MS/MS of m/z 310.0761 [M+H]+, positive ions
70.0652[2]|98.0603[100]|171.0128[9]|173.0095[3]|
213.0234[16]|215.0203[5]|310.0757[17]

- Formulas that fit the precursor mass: C11H16FNO6S (+1.9 ppm), C14H13ClFN3O2 (+2.6 ppm), C17H12ClN3O (+6.3 ppm), C7H10ClF2N9O (+7.5 ppm); 61 CHNOPSFCl formulas within 10 ppm
- Neutral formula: C14H13ClFN3O2
- Structure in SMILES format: O=C1CCCC(Cc2nc(-c3cccc(Cl)c3F)no2)N1
- MS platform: Bruker timsTOF Pro 2
- Which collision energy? 20 eV
- CCS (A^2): 168.4
